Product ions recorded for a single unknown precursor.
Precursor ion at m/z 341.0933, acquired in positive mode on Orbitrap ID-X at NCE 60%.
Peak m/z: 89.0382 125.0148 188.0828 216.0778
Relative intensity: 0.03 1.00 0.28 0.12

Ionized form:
[M+H]+
What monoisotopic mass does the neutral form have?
340.0866
Ion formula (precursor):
C20H18ClO3+
Major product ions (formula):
216.0778 C13H12O3+, 188.0828 C12H12O2+, 125.0148 C7H6Cl+, 89.0382 C7H5+
What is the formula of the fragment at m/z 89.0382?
C7H5+
Loss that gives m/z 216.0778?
C7H6Cl
Substructure-indicative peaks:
125.0148 = chlorobenzyl
So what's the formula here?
C20H17ClO3
Number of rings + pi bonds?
12
Output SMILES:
O=c1oc2cc(OCc3ccccc3Cl)ccc2c2c1CCCC2
Compound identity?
3-[(2-chlorobenzyl)oxy]-7,8,9,10-tetrahydro-6H-benzo[c]chromen-6-one
